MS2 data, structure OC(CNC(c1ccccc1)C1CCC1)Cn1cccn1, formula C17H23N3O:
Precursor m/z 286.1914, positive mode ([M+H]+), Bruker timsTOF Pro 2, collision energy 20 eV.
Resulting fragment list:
	67.0543,8 (C5H7+)
	91.0545,66 (C7H7+)
	125.0713,27 (C6H9N2O+)
	142.0978,26 (C6H12N3O+)
	145.1015,100 (C11H13+)
	286.1918,10 (C17H24N3O+)
CCS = 166.8
